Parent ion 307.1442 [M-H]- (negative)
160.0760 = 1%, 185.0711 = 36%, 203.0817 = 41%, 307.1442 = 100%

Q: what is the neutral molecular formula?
C19H20N2O2
Can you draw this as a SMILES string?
O=C(NCCc1ccccc1)c1ccccc1NC(=O)C1CC1
Instrument:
Orbitrap ID-X
CE:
NCE 20
